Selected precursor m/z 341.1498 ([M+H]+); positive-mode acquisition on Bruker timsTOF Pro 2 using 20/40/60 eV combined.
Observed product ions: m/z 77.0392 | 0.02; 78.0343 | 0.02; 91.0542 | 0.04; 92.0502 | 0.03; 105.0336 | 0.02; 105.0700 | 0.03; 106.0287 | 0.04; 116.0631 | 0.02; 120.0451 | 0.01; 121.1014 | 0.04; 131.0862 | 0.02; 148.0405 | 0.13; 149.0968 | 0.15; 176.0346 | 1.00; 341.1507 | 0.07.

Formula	C19H20N2O4
Smiles	Cc1cc(CCNC(=O)c2ccc3c(c2)OCC(=O)N3)cc(C)c1O
